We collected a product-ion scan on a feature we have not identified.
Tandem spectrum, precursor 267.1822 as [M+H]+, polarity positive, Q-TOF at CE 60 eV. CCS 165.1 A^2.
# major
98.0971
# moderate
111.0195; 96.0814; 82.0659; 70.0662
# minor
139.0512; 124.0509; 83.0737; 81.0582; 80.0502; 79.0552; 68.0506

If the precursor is [M+H]+, then M = 267.1822 - 1.0073 = 266.1749 Da.
10 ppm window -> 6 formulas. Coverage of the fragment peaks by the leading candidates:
C10H23FN4O3 -1.9 ppm, 82%
C13H22N4O2 +2.4 ppm, 100%
C11H27N2O3P -3.8 ppm, 69%
Most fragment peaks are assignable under C13H22N4O2, so it is kept (+2.4 ppm, RDBE 5).
Identify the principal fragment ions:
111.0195 C4H3N2O2+, loss of C9H20N2
98.0971 C6H12N+, loss of C7H11N3O2
96.0814 C6H10N+, loss of C7H13N3O2
83.0737 C5H9N+, loss of C8H14N3O2
82.0659 C5H8N+, loss of C8H15N3O2
81.0582 C5H7N+, loss of C8H16N3O2
80.0502 C5H6N+, loss of C8H17N3O2
70.0662 C4H8N+, loss of C9H15N3O2
Spectrum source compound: CCOc1cc(C(=O)N(C)C2CCCN(C)C2)n[nH]1, C13H22N4O2.
